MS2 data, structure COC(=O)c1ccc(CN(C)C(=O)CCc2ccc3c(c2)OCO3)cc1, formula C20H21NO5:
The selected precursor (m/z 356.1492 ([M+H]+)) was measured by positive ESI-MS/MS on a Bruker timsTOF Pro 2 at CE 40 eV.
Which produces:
{"ions": [[149.0604,100],[135.0446,61],[121.0654,53],[282.1123,3],[167.0858,3],[120.0816,3],[77.0384,3],[91.0546,3],[180.1030,2],[148.0763,2]]}
